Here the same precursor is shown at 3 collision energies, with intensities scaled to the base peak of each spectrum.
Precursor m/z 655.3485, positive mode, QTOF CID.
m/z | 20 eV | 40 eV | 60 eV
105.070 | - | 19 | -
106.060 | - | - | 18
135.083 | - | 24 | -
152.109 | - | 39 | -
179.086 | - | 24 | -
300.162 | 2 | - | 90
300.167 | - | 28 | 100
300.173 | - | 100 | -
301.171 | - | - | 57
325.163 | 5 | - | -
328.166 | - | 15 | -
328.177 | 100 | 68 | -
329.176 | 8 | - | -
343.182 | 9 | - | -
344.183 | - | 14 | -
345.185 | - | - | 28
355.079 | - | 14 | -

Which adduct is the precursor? [2M+H]+. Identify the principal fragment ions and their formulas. 328.177 C17H22N5O2+, 105.070 C8H9+. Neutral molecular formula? C17H21N5O2. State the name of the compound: 2-(1-methyl-1H-1,2,3-triazol-5-yl)-N-{1-[(4-methylphenyl)methyl]-2-oxopyrrolidin-3-yl}acetamide. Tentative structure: Cc1ccc(CN2CCC(NC(=O)Cc3cnnn3C)C2=O)cc1.
